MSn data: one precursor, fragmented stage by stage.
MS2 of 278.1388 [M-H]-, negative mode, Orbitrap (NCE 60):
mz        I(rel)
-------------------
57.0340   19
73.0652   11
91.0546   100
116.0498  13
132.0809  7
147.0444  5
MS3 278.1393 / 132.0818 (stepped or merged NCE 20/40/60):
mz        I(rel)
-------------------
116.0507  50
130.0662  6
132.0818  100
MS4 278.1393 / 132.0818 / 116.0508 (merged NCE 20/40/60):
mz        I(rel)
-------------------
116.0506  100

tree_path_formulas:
C15H20NO4-, minus C6H10O4 gives C9H10N-, minus CH4 gives C8H6N-
Which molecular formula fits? C15H21NO4
Deduced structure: CN(C(=O)OC(C)(C)C)C(Cc1ccccc1)C(=O)O
Any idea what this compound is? Boc-N-Me-Phe-OH
